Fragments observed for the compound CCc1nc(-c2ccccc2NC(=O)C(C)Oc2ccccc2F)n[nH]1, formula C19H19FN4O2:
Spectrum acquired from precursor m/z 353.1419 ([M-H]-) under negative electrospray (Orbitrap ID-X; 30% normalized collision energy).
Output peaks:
241.1090 100 C13H13N4O-
111.0247 91 C6H4FO-
187.0984 18 C10H11N4-
213.1139 15 C12H13N4-
261.1141 11 C16H13N4-
197.0827 11 C11H9N4-
198.1032 10
186.0667 6 C10H8N3O-
353.1419 5 C19H18FN4O2-
279.1246 4 C16H15N4O-
281.1204 3 C16H14FN4-
333.1356 3 C19H17N4O2-
188.0824 3
